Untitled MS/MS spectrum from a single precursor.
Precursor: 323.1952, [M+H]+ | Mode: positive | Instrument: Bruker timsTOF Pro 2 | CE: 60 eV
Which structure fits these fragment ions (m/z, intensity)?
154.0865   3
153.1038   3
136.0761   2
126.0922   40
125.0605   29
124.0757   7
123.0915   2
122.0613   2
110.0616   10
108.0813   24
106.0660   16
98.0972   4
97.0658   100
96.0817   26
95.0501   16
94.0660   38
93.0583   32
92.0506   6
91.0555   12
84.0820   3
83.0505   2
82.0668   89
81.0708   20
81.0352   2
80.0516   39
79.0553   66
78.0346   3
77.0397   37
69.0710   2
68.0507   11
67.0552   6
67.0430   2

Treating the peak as [M+H]+ leaves a neutral of 323.1952 - 1.0073 = 322.1879 Da.
Taking C15H25F3N2O2 from the 23 candidates at 10 ppm (+3.4 ppm error, RDBE 3).
Proposed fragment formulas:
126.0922 C7H12NO+, loss of C8H14F3NO
125.0605 C7H9O2+, loss of C8H17F3N2
108.0813 C7H10N+, loss of C8H16F3NO2
97.0658 C6H9O+, loss of C9H17F3N2O
96.0817 C6H10N+, loss of C9H16F3NO2
82.0668 C5H8N+, loss of C10H18F3NO2
81.0708 C6H9+, loss of C9H17F3N2O2
Observed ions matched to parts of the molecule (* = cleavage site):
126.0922 *C12CNCC1CCOC2
81.0708 *CC(*)(CC)CC
Assigned: rac-(3aR,7aR)-N-[2-ethyl-2-(trifluoromethyl)butyl]-octahydropyrano[3,4-c]pyrrole-3a-carboxamide / C15H25F3N2O2 / CCC(CC)(CNC(=O)C12CNCC1CCOC2)C(F)(F)F
